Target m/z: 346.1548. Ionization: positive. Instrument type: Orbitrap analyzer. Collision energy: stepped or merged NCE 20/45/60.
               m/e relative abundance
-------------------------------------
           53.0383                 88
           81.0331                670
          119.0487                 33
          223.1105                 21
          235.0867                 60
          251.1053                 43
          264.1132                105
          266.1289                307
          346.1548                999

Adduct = [M+H]+
Neutral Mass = 345.1477
Candidate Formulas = C14H29Cl2NO4 (+0.5 ppm), C21H19N3O2 (-0.6 ppm), C16H20ClN7 (+1.9 ppm), C15H24ClF4NO (-2.1 ppm), C10H22ClF2N7O2 (-4.7 ppm); 29 CHNOPSFCl formulas within 5 ppm
Formula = C21H19N3O2
Fragments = 266.1289 C16H16N3O+, 264.1132 C16H14N3O+, 235.0867 C15H11N2O+, 81.0331 C5H5O+, 53.0383 C4H5+
Name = N-[(FURAN-2-YL)METHYL]-2-(4-METHOXYPHENYL)-N-METHYLQUINAZOLIN-4-AMINE
Smiles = COc1ccc(-c2nc(N(C)Cc3ccco3)c3ccccc3n2)cc1
